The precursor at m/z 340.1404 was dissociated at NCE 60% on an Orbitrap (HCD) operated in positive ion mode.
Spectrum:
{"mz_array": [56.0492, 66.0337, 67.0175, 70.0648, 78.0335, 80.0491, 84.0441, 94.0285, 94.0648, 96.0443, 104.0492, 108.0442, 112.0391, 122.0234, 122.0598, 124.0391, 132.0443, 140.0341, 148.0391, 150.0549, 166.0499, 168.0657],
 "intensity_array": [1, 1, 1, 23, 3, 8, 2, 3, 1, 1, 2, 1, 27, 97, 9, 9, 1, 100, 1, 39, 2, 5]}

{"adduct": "[M+H]+", "formula": "C17H17N5O3", "smiles": "CCOc1ncccc1C(=O)N1CCC(Oc2nccnc2C#N)C1"}
